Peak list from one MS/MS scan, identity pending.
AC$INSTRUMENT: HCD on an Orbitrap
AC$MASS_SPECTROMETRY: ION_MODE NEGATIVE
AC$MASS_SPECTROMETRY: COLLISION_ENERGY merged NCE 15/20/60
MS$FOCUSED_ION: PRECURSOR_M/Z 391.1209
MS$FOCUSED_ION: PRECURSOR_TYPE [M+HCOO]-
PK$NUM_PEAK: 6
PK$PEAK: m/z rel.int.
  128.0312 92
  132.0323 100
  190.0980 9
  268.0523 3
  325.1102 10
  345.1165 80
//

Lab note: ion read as [M+HCOO]-, so M = 391.1209 - 44.9982 = 346.1227 Da.
Formula: C17H16F2N4O2, -4.1 ppm, RDBE 11 (one of 43 candidates at 5 ppm).
Subformula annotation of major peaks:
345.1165 C17H15F2N4O2-, loss of formic acid from the adduct (CH2O2)
325.1102 C17H14FN4O2-, loss of CH3FO2
190.0980 C10H12N3O-, loss of C8H5F2NO3
132.0323 C7H4N2O-, loss of C11H13F2N2O3
128.0312 C6H4F2N-, loss of C12H13N3O4
Assign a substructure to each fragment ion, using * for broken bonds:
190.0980 *Nc1ccc2onc(CN(C)C)c2c1
132.0323 *Nc1ccc2onc(*)c2c1
128.0312 *Nc1c(F)cccc1F
So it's CN(C)Cc1noc2ccc(NC(=O)Nc3c(F)cccc3F)cc12, which fits C17H16F2N4O2.
